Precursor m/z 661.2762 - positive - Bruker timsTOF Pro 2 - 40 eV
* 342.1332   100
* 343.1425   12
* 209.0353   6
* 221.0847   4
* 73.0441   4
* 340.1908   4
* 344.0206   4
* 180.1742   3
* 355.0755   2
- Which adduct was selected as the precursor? [2M+Na]+
- Formula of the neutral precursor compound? C18H17N5O
